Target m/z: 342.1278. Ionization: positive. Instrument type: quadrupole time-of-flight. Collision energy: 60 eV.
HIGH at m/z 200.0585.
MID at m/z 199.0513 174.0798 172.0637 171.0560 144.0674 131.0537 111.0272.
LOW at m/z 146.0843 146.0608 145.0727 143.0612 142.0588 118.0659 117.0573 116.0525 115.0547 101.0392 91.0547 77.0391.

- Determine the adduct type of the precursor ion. [M+H]+
- Exact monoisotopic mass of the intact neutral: 341.1198
- Best-fit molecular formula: C18H19N3O2S
- Main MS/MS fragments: 200.0585 C11H8N2O2+, 199.0513 C11H7N2O2+, 174.0798 C10H10N2O+, 172.0637 C10H8N2O+, 111.0272 C6H7S+
- What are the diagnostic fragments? 77.0391 = phenyl
- Notes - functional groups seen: amide; methoxy; benzene ring; thiophene; pyrazole
- Proposed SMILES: COc1ccccc1-c1nn(C)cc1C(=O)NCCc1cccs1
- Structure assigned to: 3-(2-methoxyphenyl)-1-methyl-N-[2-(thiophen-2-yl)ethyl]-1H-pyrazole-4-carboxamide
